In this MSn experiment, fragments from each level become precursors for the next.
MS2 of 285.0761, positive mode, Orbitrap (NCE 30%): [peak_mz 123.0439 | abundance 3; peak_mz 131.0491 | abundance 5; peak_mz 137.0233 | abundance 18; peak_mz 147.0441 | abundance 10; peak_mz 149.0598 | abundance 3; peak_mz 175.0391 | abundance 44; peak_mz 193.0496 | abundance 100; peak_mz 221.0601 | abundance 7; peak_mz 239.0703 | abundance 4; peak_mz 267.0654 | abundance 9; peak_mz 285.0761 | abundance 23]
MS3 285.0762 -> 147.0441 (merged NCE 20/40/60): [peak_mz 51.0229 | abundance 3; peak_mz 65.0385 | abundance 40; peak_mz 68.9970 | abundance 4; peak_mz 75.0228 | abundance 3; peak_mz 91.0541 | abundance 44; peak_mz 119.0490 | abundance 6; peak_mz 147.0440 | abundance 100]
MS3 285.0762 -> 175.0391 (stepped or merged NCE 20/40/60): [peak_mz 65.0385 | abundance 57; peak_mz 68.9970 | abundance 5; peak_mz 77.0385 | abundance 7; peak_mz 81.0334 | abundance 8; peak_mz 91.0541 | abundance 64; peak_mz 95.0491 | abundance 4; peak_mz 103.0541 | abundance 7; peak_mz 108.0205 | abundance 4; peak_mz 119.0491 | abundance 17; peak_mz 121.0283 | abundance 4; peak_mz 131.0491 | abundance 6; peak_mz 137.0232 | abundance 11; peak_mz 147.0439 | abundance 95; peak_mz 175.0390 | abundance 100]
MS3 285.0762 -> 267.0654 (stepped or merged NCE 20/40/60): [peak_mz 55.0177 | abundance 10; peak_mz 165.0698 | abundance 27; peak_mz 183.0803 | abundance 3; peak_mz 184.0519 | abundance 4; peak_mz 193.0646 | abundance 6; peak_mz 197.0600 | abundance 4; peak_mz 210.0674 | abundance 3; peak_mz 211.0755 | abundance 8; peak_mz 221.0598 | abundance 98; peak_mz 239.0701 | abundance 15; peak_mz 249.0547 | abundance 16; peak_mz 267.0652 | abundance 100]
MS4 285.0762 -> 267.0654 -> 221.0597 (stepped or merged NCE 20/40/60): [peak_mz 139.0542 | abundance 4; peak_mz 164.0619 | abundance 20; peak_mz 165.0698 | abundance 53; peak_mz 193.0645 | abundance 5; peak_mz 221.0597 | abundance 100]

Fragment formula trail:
C16H13O5+ -(C7H6O3)-> C9H7O2+
C16H13O5+ -(C6H6O2)-> C10H7O3+
C16H13O5+ -(H2O)-> C16H11O4+ -(CH2O2)-> C15H9O2+
{"adduct": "[M+H]+", "formula": "C16H12O5", "class": "Phenylpropanoids and polyketides / Homoisoflavonoids", "np_class": "Shikimates and Phenylpropanoids; Flavonoids; Aurones", "smiles": "O=C1C(=Cc2ccc(O)c(O)c2)COc2cc(O)ccc21", "name": "Sappanone a"}
